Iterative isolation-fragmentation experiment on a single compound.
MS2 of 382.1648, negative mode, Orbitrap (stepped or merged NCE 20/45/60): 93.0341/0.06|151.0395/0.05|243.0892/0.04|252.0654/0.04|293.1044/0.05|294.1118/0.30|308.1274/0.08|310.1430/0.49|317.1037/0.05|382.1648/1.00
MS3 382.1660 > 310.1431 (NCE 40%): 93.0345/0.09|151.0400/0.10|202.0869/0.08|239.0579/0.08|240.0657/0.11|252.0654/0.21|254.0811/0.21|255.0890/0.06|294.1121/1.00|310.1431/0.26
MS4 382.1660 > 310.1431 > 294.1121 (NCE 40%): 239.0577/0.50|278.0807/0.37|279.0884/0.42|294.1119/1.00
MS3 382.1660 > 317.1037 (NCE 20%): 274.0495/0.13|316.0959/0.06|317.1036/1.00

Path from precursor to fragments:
C22H24NO5- -(C3H4O2)-> C19H20NO3- -(CH4)-> C18H16NO3-
C22H24NO5- -(C2H9O2)-> C20H15NO3-
{"adduct": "[M-H]-", "formula": "C22H25NO5", "name": "peniprequinolone", "smiles": "COc1ccc(C2(O)c3c(ccc(CC=C(C)C)c3O)NC(=O)C2OC)cc1"}
